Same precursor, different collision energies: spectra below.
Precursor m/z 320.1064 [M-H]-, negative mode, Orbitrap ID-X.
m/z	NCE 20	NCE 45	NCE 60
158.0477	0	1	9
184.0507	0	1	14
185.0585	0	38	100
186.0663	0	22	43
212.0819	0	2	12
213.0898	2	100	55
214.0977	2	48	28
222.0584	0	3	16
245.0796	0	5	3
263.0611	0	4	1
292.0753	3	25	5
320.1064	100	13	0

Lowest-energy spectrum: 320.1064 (C15H18N3O3S-) on top. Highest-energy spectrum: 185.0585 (C10H7N3O-) on top.
1. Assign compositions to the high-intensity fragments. 292.0753 C13H14N3O3S-, 214.0977 C12H12N3O-, 213.0898 C12H11N3O-, 212.0819 C12H10N3O-, 186.0663 C10H8N3O-, 185.0585 C10H7N3O-, 184.0507 C10H6N3O-
2. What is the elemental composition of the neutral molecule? C15H19N3O3S
3. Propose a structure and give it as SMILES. c1(OCC)ccc(-c2cccc(NS(=O)(=O)CCC)c2)nn1
4. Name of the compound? N-[3-(6-ethoxypyridazin-3-yl)phenyl]propane-1-sulfonamide
